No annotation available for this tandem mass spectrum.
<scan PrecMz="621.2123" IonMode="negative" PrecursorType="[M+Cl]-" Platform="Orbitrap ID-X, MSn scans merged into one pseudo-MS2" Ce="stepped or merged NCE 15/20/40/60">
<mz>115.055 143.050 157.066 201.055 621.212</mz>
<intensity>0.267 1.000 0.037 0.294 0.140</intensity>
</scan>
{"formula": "C31H38O11", "name": "Baccatin III", "smiles": "CC(=O)OC1C(=O)C2(C)C(O)CC3OCC3(OC(C)=O)C2C(OC(=O)c2ccccc2)C2(O)CC(O)C(C)=C1C2(C)C", "main_genus": "Taxus"}
